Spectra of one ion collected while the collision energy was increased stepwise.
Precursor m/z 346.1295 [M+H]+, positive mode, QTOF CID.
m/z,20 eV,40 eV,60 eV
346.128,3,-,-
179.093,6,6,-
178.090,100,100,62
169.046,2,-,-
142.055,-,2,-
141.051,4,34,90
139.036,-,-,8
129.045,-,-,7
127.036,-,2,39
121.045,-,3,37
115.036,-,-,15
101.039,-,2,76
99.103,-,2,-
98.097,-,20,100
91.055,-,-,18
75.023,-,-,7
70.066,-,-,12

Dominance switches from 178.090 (C7H16NO2S+) to 98.097 (C6H12N+) across the collision energy range.
- Exercise: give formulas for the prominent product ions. 178.090 C7H16NO2S+, 141.051 C8H7F2+, 127.036 C7H5F2+, 121.045 C8H6F+, 115.036 C6H5F2+, 101.039 C8H5+, 98.097 C6H12N+, 70.066 C4H8N+
- Predicted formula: C16H21F2NO3S
- Proposed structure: CN(C(=O)CCc1cccc(F)c1F)C1CCCC1S(C)(=O)=O
